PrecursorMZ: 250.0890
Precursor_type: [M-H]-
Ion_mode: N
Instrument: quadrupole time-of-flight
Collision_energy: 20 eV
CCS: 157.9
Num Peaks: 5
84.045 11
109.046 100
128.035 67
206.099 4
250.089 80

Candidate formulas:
C13H14FNO3 (+2.0 ppm), C10H19Cl2N3 (+2.7 ppm), C13H17NO2S (-6.9 ppm), C8H14F5NO2 (+7.2 ppm), C11H14ClN5 (+10.0 ppm); 17 CHNOPSFCl formulas within 10 ppm
Which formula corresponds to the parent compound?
C13H14FNO3
Give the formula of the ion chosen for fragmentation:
C13H13FNO3-
Annotated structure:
O=C(O)C1CC1C(=O)NCCc1cccc(F)c1
